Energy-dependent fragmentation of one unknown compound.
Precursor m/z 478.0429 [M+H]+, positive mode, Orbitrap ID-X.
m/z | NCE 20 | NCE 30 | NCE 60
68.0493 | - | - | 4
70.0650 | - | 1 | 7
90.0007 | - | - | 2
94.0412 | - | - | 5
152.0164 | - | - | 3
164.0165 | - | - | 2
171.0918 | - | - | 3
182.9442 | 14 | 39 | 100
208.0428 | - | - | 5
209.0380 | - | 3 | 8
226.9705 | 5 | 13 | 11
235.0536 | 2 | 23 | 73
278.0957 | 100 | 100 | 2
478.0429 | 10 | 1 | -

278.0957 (C13H16N3O2S+) rules the low-energy spectrum, and 182.9442 (C7H4BrO+) rules the high-energy one.
{"fragments": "278.0957 C13H16N3O2S+; 235.0536 C11H11N2O2S+; 226.9705 C9H8BrO2+; 182.9442 C7H4BrO+", "formula": "C20H20BrN3O4S", "smiles": "O=C(OCCN1CCN(C2=NS(=O)(=O)c3ccccc32)CC1)c1ccccc1Br", "name": "2-[4-(1,1-dioxido-1,2-benzisothiazol-3-yl)-1-piperazinyl]ethyl 2-bromobenzoate"}
